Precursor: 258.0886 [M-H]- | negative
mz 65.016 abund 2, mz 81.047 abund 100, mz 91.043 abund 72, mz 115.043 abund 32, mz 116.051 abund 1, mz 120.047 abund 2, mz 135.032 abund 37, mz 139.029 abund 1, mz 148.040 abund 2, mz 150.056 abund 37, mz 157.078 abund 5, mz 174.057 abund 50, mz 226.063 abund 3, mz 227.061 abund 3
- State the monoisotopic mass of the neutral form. 259.0957
- Determine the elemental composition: C13H13N3O3
- how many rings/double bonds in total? 9
- Candidate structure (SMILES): COC(=O)c1cccc(NC(=O)c2cc(C)n[nH]2)c1
- MS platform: Bruker timsTOF Pro 2
- Which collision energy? 40 eV
- Collision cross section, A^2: 163.5
